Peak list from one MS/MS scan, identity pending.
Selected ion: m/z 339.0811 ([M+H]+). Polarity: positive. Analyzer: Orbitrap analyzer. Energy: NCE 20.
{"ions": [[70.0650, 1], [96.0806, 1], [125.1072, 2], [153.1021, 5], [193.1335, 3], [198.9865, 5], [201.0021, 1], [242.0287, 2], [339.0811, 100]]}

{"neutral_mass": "338.0742", "precursor_ion": "C14H20BrN4O+", "fragments": "198.9865 C7H8BrN2+, 153.1021 C8H13N2O+", "formula": "C14H19BrN4O", "rdbe": "7", "groups": "lactam; tertiary amine; pyrazole; aryl bromide", "smiles": "O=C1C(N2CC(Cn3cc(Br)cn3)C2)CCN1C1CC1"}
